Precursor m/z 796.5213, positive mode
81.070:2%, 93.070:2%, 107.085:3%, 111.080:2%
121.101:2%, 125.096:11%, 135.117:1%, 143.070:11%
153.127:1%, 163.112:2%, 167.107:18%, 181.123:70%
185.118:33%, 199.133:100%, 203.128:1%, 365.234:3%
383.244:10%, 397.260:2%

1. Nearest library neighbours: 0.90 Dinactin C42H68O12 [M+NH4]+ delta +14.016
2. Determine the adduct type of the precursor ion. [M+NH4]+
3. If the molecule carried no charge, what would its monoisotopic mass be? 778.4867
4. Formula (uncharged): C43H70O12
5. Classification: Macrolides and analogues
6. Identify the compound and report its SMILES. CCC1CC2CCC(O2)C(C)C(=O)OC(CC)CC2CCC(O2)C(C)C(=O)OC(CC)CC2CCC(O2)C(C)C(=O)OC(C)CC2CCC(O2)C(C)C(=O)O1
7. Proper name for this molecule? Trinactin
8. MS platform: Orbitrap ID-X
9. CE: 30% (normalized)
